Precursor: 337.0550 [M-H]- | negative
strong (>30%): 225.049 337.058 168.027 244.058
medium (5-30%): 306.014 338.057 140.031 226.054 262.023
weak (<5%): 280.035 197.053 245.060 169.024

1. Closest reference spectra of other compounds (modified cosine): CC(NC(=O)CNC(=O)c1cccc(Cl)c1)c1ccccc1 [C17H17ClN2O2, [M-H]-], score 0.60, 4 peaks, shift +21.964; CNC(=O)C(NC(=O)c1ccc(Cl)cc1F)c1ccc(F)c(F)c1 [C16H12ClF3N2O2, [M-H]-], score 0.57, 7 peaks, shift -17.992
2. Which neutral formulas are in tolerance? C16H13ClF2N2O2 (-3.2 ppm), C11H15F5O4S (+3.4 ppm), C11H18N2O6S2 (+4.9 ppm), C14H21Cl2O3P (+5.1 ppm), C20H15FS2 (+7.0 ppm); 113 CHNOPSFCl formulas within 10 ppm
3. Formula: C16H13ClF2N2O2
4. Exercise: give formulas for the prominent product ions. 306.014 C15H7ClF2NO2-, 244.058 C14H8F2NO-, 168.027 C8H4F2NO-
5. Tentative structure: C(=O)(NC(C(=O)NC)c1ccc(F)c(F)c1)c1ccccc1Cl
6. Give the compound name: 2-[(2-chlorophenyl)formamido]-2-(3,4-difluorophenyl)-N-methylacetamide
7. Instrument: Bruker timsTOF Pro 2
8. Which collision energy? 20 eV
9. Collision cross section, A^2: 174.6
